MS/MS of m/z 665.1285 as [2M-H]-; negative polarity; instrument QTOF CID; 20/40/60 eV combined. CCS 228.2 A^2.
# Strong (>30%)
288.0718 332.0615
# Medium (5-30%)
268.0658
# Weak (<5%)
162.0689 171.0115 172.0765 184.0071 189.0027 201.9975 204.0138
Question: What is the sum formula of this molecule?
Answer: C13H16FNO6S
Question: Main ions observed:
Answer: 332.0615 C13H15FNO6S-, 204.0138 C7H7FNO3S-
Question: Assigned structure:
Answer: COc1ccc(S(=O)(=O)N2CCC(OC)(C(=O)O)C2)c(F)c1
